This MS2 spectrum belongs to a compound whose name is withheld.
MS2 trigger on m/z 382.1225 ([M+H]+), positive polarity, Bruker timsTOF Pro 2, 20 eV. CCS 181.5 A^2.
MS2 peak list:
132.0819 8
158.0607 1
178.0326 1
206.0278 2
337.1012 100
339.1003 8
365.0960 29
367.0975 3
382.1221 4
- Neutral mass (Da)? 381.1147
- Give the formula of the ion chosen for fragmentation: C20H20N3O3S+
- Annotate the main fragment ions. 365.0960 C20H17N2O3S+, 337.1012 C19H17N2O2S+, 132.0819 C9H10N+
- Which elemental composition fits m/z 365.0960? C20H17N2O3S+
- What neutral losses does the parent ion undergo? H3N (ammonia) to 365.0960; CH3NO (formamide (or NH3 + CO)) to 337.1012
- What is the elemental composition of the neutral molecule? C20H19N3O3S
- Rings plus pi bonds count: 13
- Which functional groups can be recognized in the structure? amide, benzene ring, thiophene
- Proposed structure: Cc1oc(-c2cccs2)nc1CC(=O)N1Cc2ccccc2CC1C(N)=O
